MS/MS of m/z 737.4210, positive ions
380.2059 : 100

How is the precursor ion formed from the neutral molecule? [2M+Na]+. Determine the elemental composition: C19H27N5O2. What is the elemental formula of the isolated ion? C38H54N10NaO4+. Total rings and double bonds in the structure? 9. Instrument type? Bruker timsTOF Pro 2. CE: 20 eV. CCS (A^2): 265.9.
